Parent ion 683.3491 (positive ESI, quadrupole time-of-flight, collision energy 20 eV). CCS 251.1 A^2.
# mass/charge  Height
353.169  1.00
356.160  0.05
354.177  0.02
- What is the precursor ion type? [2M+Na]+
- Give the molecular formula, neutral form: C16H22N6O2
